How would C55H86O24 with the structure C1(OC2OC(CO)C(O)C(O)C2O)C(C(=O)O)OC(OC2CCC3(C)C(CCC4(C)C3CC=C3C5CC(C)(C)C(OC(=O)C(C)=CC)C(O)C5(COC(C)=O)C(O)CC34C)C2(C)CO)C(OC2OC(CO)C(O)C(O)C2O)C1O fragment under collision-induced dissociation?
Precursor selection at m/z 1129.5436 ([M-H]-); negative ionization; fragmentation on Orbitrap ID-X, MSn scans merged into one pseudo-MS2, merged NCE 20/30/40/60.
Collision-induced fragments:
41.003 6 C2HO-
51.024 5 C4H3-
55.019 28 C3H3O-
57.034 6 C3H5O-
59.014 22 C2H3O2-
68.998 74 C3HO2-
71.014 31 C3H3O2-
83.014 4 C4H3O2-
85.029 51 C4H5O2-
89.024 43 C3H5O3-
95.014 100 C5H3O2-
99.045 15 C5H7O2-
101.024 36 C4H5O3-
113.024 26 C5H5O3-
119.035 24 C4H7O4-
131.035 3 C5H7O4-
139.003 25
143.035 5 C6H7O4-
161.045 7 C6H9O5-
179.056 8 C6H11O6-
